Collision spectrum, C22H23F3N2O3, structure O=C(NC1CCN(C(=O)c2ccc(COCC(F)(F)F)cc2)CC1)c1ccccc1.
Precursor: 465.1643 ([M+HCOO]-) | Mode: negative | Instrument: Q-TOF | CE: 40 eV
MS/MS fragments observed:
419.1596, 100 = C22H22F3N2O3-;
174.0935, 12;
232.0586, 9 = C10H9F3NO2-;
120.0440, 5 = C7H6NO-;
201.1017, 5 = C12H13N2O-;
285.0868, 5 = C13H12F3N2O2-;
99.0069, 3 = C2H2F3O-;
285.0815, 2;
198.0921, 2 = C13H12NO-
Collision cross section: 217.5
